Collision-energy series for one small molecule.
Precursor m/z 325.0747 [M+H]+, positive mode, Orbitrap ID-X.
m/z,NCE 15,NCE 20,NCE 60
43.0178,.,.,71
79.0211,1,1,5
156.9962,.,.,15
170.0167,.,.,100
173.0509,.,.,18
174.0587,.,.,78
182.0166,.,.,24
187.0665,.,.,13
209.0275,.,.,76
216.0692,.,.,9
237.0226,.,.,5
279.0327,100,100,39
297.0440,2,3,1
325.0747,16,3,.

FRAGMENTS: 279.0327 C13H9ClFN2O2+, 209.0275 C10H7ClFN2+, 187.0665 C11H8FN2+, 174.0587 C10H7FN2+, 173.0509 C10H6FN2+, 43.0178 C2H3O+
FORMULA: C15H14ClFN2O3
SMILES: c1(-n2nc(C(=O)OCC)c(C(C)=O)c2C)ccc(F)cc1Cl
